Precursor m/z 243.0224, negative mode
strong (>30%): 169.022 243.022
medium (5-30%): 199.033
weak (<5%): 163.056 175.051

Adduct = [M-H]-
Formula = C11H10ClFO3
Rdbe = 6
Smiles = c1cc(Cl)c(F)cc1C1OCCC1C(=O)O
Instrument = Orbitrap ID-X
Collision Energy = NCE 20
